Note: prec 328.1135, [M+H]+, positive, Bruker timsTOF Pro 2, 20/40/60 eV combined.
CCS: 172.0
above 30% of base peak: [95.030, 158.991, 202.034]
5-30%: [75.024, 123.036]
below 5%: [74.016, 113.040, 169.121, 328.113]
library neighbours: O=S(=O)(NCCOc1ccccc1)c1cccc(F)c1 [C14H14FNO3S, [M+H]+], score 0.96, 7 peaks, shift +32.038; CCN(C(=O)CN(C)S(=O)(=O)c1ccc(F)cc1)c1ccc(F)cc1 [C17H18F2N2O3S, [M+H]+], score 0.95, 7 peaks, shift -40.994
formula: C14H18FN3O3S
rdbe: 7
smiles: CN(Cc1noc(C(C)(C)C)n1)S(=O)(=O)c1ccc(F)cc1
